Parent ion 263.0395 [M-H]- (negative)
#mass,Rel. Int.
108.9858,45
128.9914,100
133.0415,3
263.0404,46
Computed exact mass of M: 264.0466. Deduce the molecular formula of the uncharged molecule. C13H10ClFN2O. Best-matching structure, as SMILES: Cc1cnccc1NC(=O)c1ccc(Cl)cc1F. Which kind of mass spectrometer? Bruker timsTOF Pro 2. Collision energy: 20/40/60 eV combined. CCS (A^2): 156.7.
